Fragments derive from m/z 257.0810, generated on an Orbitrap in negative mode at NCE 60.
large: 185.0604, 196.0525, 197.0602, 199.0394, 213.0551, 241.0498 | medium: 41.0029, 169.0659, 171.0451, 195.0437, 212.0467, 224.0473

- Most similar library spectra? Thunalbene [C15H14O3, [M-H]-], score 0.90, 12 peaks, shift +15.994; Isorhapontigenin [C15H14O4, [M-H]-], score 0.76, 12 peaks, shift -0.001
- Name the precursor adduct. [M-H]-
- Monoisotopic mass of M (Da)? 258.0892
- Formula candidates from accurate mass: C9H15N4O3P (+0.4 ppm), C10H14F4O3 (+1.4 ppm), C15H14O4 (-3.6 ppm); 14 CHNOPSFCl formulas within 5 ppm
- Give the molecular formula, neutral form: C15H14O4
- Assign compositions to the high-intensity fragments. 241.0498 C14H9O4-; 224.0473 C14H8O3-; 213.0551 C13H9O3-; 197.0602 C13H9O2-; 196.0525 C13H8O2-; 195.0437 C13H7O2-
- Predicted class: Phenylpropanoids and polyketides / Stilbenes
- What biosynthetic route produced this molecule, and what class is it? Shikimates and Phenylpropanoids / Stilbenoids
- Inferred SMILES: COc1ccc(C=Cc2cc(O)cc(O)c2)cc1O
- Known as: Rhapontigenin
